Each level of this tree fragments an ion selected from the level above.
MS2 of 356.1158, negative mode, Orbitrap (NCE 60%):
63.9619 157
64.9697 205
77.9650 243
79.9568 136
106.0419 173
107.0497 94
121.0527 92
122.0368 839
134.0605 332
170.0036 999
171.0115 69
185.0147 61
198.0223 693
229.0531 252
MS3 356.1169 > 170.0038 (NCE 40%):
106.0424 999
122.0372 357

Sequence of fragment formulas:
C16H22NO6S- -(C9H16NO3)-> C7H6O3S-
Which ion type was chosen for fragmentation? [M-H]-
Based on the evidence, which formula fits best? C16H23NO6S
Write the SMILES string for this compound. COCCOc1ccc(S(=O)(=O)N2CCCC(C(=O)O)C2)cc1C
